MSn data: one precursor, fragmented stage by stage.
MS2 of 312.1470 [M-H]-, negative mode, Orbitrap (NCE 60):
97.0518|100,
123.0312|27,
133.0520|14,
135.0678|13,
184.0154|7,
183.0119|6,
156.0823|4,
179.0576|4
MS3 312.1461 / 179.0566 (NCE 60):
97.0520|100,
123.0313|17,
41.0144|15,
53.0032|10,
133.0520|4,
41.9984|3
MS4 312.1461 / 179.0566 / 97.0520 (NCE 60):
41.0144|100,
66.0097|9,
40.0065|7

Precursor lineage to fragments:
C16H18N5O2-, minus C9H11N gives C7H7N4O2-, minus C4H2O2 gives C3H5N4-
FORMULA	C16H19N5O2
SMILES	CCc1ccccc1N1CC(C(=O)Nc2n[nH]c(C)n2)CC1=O
